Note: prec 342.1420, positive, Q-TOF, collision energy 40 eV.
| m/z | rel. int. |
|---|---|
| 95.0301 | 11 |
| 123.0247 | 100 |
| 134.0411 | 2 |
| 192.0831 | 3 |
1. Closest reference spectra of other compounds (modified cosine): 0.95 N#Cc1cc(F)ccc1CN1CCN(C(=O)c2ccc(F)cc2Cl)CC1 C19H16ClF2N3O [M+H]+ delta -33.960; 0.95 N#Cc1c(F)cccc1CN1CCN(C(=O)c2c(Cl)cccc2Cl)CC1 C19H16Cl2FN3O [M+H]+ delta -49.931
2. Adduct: [M+H]+
3. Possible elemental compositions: C11H24N3O7P (-1.4 ppm), C11H19ClF3N7 (+1.4 ppm), C19H17F2N3O (+2.2 ppm), C12H28N3O2PS2 (-3.9 ppm); 55 CHNOPSFCl formulas within 10 ppm
4. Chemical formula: C19H17F2N3O
5. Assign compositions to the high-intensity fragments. 123.0247 C7H4FO+
6. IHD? 12
7. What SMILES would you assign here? N#Cc1ccc(F)cc1CN1CCN(C(=O)c2ccccc2F)CC1
